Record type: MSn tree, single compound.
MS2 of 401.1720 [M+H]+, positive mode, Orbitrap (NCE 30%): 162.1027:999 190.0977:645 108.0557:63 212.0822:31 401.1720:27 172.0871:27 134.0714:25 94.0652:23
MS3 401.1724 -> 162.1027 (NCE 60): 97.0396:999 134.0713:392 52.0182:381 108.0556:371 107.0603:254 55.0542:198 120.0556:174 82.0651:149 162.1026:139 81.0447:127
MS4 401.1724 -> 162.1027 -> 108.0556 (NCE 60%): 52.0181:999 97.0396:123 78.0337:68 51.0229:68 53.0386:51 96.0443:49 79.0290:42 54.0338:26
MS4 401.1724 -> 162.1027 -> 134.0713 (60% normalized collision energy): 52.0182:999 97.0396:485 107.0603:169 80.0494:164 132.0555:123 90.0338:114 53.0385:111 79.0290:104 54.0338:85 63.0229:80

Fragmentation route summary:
C22H21N6O2+ -(C13H9N3O2)-> C9H12N3+ -(C4H6)-> C5H6N3+
C22H21N6O2+ -(C13H9N3O2)-> C9H12N3+ -(C2H4)-> C7H8N3+
Based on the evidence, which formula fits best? C22H20N6O2. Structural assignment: c1cncc(Oc2ccc(-c3noc(C4CCCN(c5cnccn5)C4)n3)cc2)c1.
